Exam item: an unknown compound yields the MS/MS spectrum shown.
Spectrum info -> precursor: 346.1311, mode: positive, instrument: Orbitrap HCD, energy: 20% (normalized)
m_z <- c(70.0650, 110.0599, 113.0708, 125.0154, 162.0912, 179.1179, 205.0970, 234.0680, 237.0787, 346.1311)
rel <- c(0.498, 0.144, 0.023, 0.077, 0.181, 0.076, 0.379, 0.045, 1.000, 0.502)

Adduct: [M+H]+
Precursor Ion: C18H21ClN3O2+
Fragments: 237.0787 C12H14ClN2O+; 205.0970 C11H13N2O2+; 70.0650 C4H8N+
Formula: C18H20ClN3O2
Smiles: Cc1ccc(OC2CCN(C(=O)NCc3ccc(Cl)cc3)C2)nc1
